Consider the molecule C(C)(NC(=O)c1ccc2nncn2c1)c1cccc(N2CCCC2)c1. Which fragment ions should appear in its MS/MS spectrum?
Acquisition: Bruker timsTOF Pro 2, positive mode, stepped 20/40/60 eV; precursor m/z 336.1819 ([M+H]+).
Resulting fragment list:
(336.183 1.000), (189.139 0.037), (174.128 0.279), (172.112 0.076), (163.062 0.810)
(148.052 0.030), (146.036 0.149), (132.082 0.045), (120.056 0.078), (118.041 0.463)
(108.056 0.069), (93.045 0.057), (81.045 0.033)
CCS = 188.5
